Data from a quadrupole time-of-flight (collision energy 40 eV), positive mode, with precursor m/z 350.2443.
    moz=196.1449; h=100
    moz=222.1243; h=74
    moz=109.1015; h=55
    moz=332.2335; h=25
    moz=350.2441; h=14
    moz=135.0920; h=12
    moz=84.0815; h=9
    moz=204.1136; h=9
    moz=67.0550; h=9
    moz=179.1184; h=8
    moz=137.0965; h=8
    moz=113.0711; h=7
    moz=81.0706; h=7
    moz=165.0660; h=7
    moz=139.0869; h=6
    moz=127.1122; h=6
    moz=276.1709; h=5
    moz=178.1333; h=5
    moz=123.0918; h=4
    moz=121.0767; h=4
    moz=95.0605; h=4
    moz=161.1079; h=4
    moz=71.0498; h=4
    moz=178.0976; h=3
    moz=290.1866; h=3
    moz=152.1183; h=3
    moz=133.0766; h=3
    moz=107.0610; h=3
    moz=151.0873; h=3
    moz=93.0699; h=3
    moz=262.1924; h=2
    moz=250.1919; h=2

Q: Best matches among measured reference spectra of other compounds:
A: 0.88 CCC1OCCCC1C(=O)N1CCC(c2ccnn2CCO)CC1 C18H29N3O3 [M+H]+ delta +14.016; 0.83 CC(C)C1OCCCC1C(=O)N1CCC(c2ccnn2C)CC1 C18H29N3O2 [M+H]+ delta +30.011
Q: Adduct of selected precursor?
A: [M+H]+
Q: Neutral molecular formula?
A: C19H31N3O3
Q: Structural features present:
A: amide; alcohol; piperidine; pyrazole
Q: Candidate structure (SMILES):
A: CC(C)C1OCCCC1C(=O)N1CCC(c2ccnn2CCO)CC1
